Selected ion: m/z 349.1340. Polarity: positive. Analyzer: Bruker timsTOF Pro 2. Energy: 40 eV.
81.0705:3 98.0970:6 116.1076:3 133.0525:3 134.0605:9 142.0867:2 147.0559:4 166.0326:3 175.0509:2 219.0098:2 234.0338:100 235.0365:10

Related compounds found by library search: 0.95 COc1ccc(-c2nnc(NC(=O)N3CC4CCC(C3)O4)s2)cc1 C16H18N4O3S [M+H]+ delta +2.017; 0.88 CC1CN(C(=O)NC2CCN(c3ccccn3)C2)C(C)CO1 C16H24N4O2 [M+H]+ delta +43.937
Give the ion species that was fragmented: [M+H]+
Formulas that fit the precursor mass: C14H22F5O2P (-3.0 ppm), C16H20N4O3S (+3.2 ppm), C9H20F3N6O3P (-5.6 ppm), C10H25FN4O4S2 (-9.8 ppm); 86 CHNOPSFCl formulas within 10 ppm
What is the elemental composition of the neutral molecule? C16H20N4O3S
Annotate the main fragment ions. 234.0338 C10H8N3O2S+, 116.1076 C6H14NO+, 98.0970 C6H12N+
Annotated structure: COc1ccc(-c2nnc(NC(=O)N3CC(O)C(C)(C)C3)s2)cc1
